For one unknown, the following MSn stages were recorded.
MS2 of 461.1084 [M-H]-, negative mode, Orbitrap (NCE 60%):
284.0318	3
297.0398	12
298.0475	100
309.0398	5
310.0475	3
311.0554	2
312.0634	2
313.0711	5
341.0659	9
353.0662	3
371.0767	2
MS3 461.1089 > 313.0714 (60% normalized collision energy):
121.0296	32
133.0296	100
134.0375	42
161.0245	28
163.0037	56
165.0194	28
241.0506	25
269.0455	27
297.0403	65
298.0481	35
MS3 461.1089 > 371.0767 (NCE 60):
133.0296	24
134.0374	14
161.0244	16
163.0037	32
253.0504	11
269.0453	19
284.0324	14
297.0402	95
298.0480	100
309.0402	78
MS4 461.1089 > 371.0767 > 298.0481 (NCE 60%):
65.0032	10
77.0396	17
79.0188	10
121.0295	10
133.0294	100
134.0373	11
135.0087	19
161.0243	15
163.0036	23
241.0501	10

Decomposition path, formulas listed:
C22H21O11- -(C5H8O5)-> C17H13O6-
C22H21O11- -(C3H6O3)-> C19H15O8- -(C3H5O2)-> C16H10O6-
Q: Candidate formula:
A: C22H22O11
Q: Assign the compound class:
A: Phenylpropanoids and polyketides / Flavonoids
Q: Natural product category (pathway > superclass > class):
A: Shikimates and Phenylpropanoids > Flavonoids > Flavones
Q: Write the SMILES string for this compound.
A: COc1cc(-c2cc(=O)c3c(O)c(C4OC(CO)C(O)C(O)C4O)c(O)cc3o2)ccc1O
Q: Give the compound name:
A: Isoscoparin
Q: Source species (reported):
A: Isatis tinctoria, Gentiana sino-ornata, Gentiana orbicularis, among others
